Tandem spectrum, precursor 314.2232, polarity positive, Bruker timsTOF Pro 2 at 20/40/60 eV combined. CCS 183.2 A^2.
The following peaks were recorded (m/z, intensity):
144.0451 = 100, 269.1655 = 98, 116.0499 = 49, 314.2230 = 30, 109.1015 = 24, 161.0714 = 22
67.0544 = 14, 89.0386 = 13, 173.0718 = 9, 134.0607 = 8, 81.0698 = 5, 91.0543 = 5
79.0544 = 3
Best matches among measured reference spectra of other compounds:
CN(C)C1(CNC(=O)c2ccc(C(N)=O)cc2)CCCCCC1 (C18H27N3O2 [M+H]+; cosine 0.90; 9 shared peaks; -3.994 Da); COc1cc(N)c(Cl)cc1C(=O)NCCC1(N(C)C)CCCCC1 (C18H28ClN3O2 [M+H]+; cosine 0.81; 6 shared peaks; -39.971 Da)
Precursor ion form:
[M+H]+
Which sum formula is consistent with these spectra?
C19H27N3O
Looking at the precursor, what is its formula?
C19H28N3O+
Q: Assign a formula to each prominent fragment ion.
269.1655 C17H21N2O+, 161.0714 C9H9N2O+, 144.0451 C9H6NO+, 116.0499 C8H6N+, 109.1015 C8H13+
Marker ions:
91.0543 = benzyl/tropylium
Resolved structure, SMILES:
CN(C)C1(CNC(=O)c2cccc(CC#N)c2)CCCCCC1
Proper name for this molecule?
3-(cyanomethyl)-N-{[1-(dimethylamino)cycloheptyl]methyl}benzamide
